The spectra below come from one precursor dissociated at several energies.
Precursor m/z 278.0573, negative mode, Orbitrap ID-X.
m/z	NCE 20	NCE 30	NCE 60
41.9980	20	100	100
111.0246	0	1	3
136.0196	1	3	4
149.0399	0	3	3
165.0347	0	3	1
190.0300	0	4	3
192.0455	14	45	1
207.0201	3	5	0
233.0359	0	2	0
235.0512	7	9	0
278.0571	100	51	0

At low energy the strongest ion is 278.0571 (C12H9FN3O4-), but at high energy 41.9980 (CNO-) outgrows it.
1. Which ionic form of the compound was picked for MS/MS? [M-H]-
2. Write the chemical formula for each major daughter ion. 192.0455 C10H7FNO2-; 41.9980 CNO-
3. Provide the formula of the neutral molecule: C12H10FN3O4
4. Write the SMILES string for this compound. NC(=O)C1CC2(NC(=O)NC2=O)c2cc(F)ccc2O1
5. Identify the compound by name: Fidarestat
